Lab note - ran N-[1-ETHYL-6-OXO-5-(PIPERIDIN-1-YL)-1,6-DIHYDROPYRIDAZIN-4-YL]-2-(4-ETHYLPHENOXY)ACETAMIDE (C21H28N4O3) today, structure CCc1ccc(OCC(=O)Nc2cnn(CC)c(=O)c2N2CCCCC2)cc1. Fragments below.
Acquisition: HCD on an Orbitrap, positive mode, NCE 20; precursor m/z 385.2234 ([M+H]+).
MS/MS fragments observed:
385.2232 Th / 100 <C21H29N4O3+> | 221.1393 Th / 9 <C11H17N4O+> | 223.1550 Th / 4 <C11H19N4O+>
